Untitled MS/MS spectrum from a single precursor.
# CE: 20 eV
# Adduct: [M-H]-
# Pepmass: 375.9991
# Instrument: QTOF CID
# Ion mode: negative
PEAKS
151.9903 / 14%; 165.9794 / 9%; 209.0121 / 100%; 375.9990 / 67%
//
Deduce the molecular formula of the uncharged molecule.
C16H12ClN3O2S2
Any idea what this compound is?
N-[2-chloro-4-(methylcarbamoyl)phenyl]-2-(thiophen-3-yl)-1,3-thiazole-5-carboxamide
Tentative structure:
CNC(=O)c1ccc(NC(=O)c2cnc(-c3ccsc3)s2)c(Cl)c1
